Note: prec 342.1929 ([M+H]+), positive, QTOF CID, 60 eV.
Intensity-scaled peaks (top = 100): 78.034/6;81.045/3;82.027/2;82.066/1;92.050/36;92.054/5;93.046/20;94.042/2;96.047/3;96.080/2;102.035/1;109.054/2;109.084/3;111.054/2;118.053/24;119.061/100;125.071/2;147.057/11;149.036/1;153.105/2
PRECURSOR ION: C18H24N5O2+
FORMULA: C18H23N5O2
RDBE: 10
SMILES: CCc1nnc(C2CCCN(C(=O)c3cnc(C4CC4)nc3)C2C)o1
